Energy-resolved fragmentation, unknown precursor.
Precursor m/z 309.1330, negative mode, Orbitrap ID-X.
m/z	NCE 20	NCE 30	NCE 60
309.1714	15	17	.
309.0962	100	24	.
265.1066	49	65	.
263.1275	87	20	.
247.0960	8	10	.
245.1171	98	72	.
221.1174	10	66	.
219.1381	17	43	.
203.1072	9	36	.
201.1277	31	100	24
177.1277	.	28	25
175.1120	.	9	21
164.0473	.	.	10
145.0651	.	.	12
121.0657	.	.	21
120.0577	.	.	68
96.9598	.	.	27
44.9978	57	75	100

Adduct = [M+HCOO]-
Fragments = 263.1275 C15H19O4-, 245.1171 C15H17O3-, 221.1174 C13H17O3-, 219.1381 C14H19O2-, 203.1072 C13H15O2-, 201.1277 C14H17O-, 177.1277 C12H17O-, 175.1120 C12H15O-
Formula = C15H20O4
Smiles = CC1=C2CC(C)(C)CC2C(O)C2=C(C1)C(=O)OC2O
Name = Blennin B
